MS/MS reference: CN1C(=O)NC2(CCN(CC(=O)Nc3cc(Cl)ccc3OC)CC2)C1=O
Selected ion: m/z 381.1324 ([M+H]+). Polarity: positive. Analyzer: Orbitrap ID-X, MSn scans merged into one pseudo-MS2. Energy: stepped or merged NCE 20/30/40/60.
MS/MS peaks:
(42.034, 15),(54.034, 10),(56.049, 4),(70.065, 30),(82.065, 3),(139.050, 6),(196.108, 100),(381.133, 14)
